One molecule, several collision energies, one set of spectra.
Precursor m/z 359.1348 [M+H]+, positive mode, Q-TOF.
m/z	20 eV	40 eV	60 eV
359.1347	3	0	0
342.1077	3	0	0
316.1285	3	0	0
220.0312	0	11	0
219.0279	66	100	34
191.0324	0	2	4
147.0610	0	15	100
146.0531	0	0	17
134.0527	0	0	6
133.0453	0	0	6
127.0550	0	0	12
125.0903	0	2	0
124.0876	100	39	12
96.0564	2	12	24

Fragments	219.0279 C12H8FOS+
Formula	C18H19FN4OS
Smiles	CCn1nc(C)c(CNC(=O)c2cc(-c3ccc(F)cc3)c(C)s2)n1
